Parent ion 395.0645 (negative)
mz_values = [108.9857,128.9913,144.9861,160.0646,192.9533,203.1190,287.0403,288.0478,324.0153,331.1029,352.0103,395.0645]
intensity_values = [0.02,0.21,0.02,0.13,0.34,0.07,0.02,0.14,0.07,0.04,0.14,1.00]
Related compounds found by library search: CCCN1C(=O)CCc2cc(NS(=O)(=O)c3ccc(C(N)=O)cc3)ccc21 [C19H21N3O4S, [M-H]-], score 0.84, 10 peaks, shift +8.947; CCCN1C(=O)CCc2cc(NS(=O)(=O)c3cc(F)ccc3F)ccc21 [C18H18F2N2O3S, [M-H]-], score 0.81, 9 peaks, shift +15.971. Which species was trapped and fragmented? [M-H]-. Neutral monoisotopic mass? 396.0711. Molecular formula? C18H18ClFN2O3S. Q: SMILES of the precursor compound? CCCN1C(=O)CCc2cc(NS(=O)(=O)c3ccc(Cl)c(F)c3)ccc21. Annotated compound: 4-chloro-3-fluoro-N-(2-oxo-1-propyl-1,2,3,4-tetrahydroquinolin-6-yl)benzene-1-sulfonamide. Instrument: Bruker timsTOF Pro 2. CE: 20/40/60 eV combined. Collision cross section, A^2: 192.0.
